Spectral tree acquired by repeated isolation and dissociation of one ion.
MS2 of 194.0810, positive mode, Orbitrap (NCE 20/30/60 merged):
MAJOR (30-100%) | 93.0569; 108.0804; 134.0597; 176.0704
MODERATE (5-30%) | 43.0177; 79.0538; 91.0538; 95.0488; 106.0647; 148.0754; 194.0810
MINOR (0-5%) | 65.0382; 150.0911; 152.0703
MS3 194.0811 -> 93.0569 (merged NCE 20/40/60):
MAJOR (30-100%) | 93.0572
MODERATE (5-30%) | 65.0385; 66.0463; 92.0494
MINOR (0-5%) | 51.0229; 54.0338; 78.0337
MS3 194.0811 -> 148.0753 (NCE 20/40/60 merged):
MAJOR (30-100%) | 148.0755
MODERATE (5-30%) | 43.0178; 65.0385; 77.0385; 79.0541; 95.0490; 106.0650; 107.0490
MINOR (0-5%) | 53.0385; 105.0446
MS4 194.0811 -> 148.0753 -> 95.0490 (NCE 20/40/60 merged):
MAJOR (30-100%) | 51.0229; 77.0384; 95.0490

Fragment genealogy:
C10H12NO3+ -(C4H5O3)-> C6H7N+
C10H12NO3+ -(CH2O2)-> C9H10NO+ -(C3H3N)-> C6H7O+
1. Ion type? [M+H]+
2. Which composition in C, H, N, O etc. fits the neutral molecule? C10H11NO3
3. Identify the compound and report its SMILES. CC(=O)Nc1cccc(C(=O)O)c1C
4. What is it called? 3-ACETAMIDO-2-METHYLBENZOIC ACID
